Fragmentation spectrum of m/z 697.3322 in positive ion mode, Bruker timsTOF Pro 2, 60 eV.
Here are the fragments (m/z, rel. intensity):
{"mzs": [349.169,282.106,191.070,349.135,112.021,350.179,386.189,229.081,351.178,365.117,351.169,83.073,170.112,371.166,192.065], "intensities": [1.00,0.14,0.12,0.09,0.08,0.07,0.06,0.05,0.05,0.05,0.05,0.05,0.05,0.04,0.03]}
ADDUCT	[2M+H]+
NEUTRAL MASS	348.1620
FORMULA	C17H24N4O2S
GROUPS	sulfonamide, benzene ring, piperidine
SMILES	CC(C)c1cccc(S(=O)(=O)N2CCC(c3nncn3C)CC2)c1
NAME	4-(4-methyl-4H-1,2,4-triazol-3-yl)-1-[3-(propan-2-yl)benzenesulfonyl]piperidine
